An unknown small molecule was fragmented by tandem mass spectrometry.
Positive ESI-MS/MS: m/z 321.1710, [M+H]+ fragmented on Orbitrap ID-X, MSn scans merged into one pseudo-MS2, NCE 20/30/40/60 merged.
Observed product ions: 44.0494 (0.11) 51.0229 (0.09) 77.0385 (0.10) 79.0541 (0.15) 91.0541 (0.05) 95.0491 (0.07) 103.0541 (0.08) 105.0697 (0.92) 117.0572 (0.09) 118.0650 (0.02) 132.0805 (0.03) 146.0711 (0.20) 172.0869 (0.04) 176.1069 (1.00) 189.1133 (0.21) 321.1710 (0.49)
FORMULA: C19H20N4O
SMILES: O=C(Cc1cccc(C)c1)NCCn1ccc(-c2ccccn2)n1
